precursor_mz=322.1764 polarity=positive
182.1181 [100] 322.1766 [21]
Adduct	[M+H]+
Formula	C16H23N3O4
Smiles	Cc1cc(NC(=O)CCN2C(C(=O)O)CC3CCCCC32)no1
Instrument	Bruker timsTOF Pro 2
Collision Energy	20 eV
Ccs	175.4
